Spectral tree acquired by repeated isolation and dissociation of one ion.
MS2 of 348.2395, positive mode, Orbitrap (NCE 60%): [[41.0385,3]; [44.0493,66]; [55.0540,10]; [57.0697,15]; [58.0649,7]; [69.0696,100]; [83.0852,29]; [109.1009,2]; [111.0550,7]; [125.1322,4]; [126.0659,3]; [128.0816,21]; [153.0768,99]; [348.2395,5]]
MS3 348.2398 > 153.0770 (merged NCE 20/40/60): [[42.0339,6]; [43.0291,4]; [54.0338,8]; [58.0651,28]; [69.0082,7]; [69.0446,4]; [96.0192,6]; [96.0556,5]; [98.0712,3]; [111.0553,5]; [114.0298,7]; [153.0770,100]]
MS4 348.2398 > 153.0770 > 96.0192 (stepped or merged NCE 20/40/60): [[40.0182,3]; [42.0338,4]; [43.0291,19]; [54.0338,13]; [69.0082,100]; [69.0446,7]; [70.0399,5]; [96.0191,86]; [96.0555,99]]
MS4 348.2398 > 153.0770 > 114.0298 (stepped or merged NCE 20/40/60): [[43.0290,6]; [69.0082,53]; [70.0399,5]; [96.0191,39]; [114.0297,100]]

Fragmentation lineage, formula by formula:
C18H30N5O2+ -(C12H21NO)-> C6H9N4O+ -(C3H7N)-> C3H2N3O+
- Which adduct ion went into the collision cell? [M+H]+
- Suggest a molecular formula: C18H29N5O2
- SMILES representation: CN(Cc1nnc2n1CCN(C)C2=O)C(=O)CC1CCC(C)(C)CC1
